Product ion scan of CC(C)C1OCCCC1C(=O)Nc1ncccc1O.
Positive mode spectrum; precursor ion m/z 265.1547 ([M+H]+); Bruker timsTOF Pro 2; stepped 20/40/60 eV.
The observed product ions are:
30-100%: m/z 111.0557 [C5H7N2O+]	137.0351 [C6H5N2O2+]	265.1552 [C14H21N2O3+]
5-30%: m/z 94.0292 [C5H4NO+]	109.1017 [C8H13+]	127.1124 [C8H15O+]	155.1073 [C9H15O2+]	247.1447 [C14H19N2O2+]
